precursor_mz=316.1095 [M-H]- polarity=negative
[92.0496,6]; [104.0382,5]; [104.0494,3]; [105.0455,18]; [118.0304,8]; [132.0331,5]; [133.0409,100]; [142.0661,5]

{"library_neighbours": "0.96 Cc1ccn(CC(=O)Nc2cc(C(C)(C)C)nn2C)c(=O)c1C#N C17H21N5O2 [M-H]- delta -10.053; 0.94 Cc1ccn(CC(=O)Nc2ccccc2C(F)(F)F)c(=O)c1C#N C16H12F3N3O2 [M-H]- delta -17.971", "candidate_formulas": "C11H17ClFN7O (+0.2 ppm), C19H15N3O2 (+1.1 ppm), C9H22ClFN5O2P (-5.0 ppm), C13H26Cl2FNS (+6.5 ppm); 50 CHNOPSFCl formulas within 10 ppm", "formula": "C19H15N3O2", "fragments": "133.0409 C7H5N2O-; 118.0304 C7H4NO-; 105.0455 C6H5N2-", "groups": "amide, nitrile, benzene ring, pyridine", "smiles": "Cc1ccn(CC(=O)Nc2cccc3ccccc23)c(=O)c1C#N", "instrument": "Bruker timsTOF Pro 2", "collision_energy": "60 eV", "ccs": "179.4"}
